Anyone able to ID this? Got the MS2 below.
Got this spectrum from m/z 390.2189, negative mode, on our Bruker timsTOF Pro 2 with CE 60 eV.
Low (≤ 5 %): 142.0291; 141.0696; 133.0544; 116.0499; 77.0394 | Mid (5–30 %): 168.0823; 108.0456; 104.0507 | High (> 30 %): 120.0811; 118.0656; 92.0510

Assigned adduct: [M-H]-. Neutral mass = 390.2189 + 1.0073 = 391.2262 Da.
Elemental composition C24H29N3O2 (+0.5 ppm, RDBE 12), picked from 45 formulas within 10 ppm.
The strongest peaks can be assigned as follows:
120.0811 C8H10N-, loss of C16H18N2O2
118.0656 C8H8N-, loss of C16H20N2O2
116.0499 C8H6N-, loss of C16H22N2O2
108.0456 C6H6NO-, loss of C18H22N2O
104.0507 C7H6N-, loss of C17H22N2O2
92.0510 C6H6N-, loss of C18H22N2O2
77.0394 C6H5-, loss of C18H23N3O2
Structure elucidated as CCN(C(=O)Cc1ccc(NC(=O)C2(N)CC3(CCC3)C2)cc1)c1ccccc1; its formula is C24H29N3O2.
